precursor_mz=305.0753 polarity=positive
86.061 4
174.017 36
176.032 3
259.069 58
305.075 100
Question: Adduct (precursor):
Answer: [M+H]+
Question: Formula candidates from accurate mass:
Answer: C12H11F3N2O4 (+3.1 ppm), C14H18ClFO2S (-6.5 ppm), C7H18ClFN6S2 (-8.8 ppm), C9H20O7S2 (+9.8 ppm); 66 CHNOPSFCl formulas within 10 ppm
Question: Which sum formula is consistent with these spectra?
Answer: C12H11F3N2O4
Question: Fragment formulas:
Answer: 259.069 C11H10F3N2O2+, 174.017 C7H3F3NO+, 86.061 C4H8NO+
Question: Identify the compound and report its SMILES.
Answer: O=C(O)C1CN(C(=O)c2ccc(C(F)(F)F)nc2)CCO1
Question: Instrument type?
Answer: Bruker timsTOF Pro 2
Question: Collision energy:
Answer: 20 eV
Question: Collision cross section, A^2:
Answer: 161.7
